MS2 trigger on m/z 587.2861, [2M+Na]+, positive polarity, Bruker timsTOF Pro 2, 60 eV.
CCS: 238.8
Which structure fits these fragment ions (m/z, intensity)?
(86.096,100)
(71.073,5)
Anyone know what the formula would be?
C16H18N4O
Which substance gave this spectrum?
[(1S)-1-[3-(isoquinolin-1-yl)-1,2,4-oxadiazol-5-yl]propyl]dimethylamine
Annotation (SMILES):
CCC(c1nc(-c2nccc3ccccc23)no1)N(C)C
